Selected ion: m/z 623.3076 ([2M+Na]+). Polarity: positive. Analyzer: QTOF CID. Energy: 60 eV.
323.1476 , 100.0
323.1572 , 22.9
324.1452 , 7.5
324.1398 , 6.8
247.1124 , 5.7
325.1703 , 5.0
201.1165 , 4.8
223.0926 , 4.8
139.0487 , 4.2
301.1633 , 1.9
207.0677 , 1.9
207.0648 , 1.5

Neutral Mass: 300.1586
Formula: C16H20N4O2
Fragments: 323.1476 C16H20N4NaO2+
Groups: amide; benzene ring
Smiles: CC(OCC1CC1)C(=O)Nc1cccc(-c2nncn2C)c1
